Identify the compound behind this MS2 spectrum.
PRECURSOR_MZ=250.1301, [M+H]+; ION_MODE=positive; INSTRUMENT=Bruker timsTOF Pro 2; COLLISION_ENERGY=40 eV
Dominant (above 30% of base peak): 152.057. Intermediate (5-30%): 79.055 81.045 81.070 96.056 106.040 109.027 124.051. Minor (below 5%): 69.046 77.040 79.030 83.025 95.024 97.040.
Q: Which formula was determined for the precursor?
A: C11H16N5O2+
Q: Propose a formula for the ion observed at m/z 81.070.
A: C6H9+
Q: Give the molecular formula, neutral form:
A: C11H15N5O2
Q: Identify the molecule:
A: 6-[(1-hydroxycyclopentyl)methyl]-3-methyl-3H,6H,7H-[1,2,3]triazolo[4,5-d]pyrimidin-7-one
Q: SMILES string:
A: OC1(Cn2cnc3c(nnn3C)c2=O)CCCC1
